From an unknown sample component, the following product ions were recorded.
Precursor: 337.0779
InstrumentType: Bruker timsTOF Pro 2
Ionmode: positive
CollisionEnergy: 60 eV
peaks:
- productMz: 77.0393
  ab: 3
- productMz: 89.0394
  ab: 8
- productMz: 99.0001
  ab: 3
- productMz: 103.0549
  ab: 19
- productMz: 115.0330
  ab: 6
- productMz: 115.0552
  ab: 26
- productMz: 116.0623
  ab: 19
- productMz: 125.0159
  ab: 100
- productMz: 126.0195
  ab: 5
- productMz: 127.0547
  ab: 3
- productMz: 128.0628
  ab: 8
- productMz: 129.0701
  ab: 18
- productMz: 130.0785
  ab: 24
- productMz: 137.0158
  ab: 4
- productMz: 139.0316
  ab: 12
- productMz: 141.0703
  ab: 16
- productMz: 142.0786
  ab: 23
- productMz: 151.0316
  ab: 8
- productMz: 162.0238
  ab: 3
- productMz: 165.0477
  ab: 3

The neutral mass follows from [M+H]+ as 337.0779 - 1.0073 = 336.0706 Da.
Taking C16H17ClN2O2S from the 110 candidates at 10 ppm (+2.1 ppm error, RDBE 9).
Identify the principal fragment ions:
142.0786 C11H10+, loss of C5H8ClN2O2S
130.0785 C10H10+, loss of C6H8ClN2O2S
125.0159 C7H6Cl+, loss of C9H12N2O2S; chlorobenzyl
115.0552 C9H7+, loss of C7H11ClN2O2S
103.0549 C8H7+, loss of C8H11ClN2O2S
With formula C16H17ClN2O2S, the structure that explains the spectrum is Cc1cnc(NC(=O)C2(c3ccccc3Cl)CCOCC2)s1.
